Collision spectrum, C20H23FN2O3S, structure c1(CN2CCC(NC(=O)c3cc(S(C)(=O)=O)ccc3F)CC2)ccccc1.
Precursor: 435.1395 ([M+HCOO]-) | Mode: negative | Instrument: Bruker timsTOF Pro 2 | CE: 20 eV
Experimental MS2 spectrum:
389.133 | 100 = C20H22FN2O3S-; 387.138 | 2; 173.008 | 69 = C7H6FO2S-
Ion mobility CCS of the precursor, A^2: 205.7
